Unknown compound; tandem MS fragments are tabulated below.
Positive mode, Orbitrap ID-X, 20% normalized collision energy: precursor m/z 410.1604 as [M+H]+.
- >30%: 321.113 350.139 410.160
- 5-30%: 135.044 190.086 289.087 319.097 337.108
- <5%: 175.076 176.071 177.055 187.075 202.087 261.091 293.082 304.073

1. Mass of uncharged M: 409.1525
2. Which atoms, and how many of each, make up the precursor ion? C23H24NO6+
3. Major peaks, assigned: 350.139 C21H20NO4+; 321.113 C20H17O4+; 319.097 C20H15O4+
4. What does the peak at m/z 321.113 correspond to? C20H17O4+
5. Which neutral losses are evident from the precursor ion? C2H4O2 (acetic acid) to 350.139
6. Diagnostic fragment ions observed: 135.044 = methylenedioxybenzyl or methoxybenzoyl
7. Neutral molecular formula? C23H23NO6
8. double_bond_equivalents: 13
9. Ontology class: Alkaloids and derivatives > Benzophenanthridine alkaloids > Hexahydrobenzophenanthridine alkaloids
10. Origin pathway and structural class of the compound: Alkaloids > Tyrosine alkaloids
11. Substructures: ester, tertiary amine, benzene ring
12. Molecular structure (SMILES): CC(=O)OC1Cc2cc3c(cc2C2N(C)Cc4c(ccc5c4OCO5)C12C)OCO3
13. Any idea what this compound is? Acetylcorynoline
